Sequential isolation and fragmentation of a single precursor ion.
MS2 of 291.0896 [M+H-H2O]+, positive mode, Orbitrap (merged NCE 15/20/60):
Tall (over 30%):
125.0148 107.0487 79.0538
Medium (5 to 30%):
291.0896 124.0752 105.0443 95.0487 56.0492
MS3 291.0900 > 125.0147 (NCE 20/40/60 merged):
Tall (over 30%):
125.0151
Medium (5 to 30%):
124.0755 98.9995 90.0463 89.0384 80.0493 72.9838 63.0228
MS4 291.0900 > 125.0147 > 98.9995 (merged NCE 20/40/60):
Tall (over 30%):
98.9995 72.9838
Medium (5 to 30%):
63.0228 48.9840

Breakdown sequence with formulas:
C15H16ClN2O2+ -(C8H10N2O2)-> C7H6Cl+ -(C2H2)-> C5H4Cl+
Formula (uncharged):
C15H17ClN2O3
Candidate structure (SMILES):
O=C(NCCC(O)c1ccco1)NCc1ccc(Cl)cc1
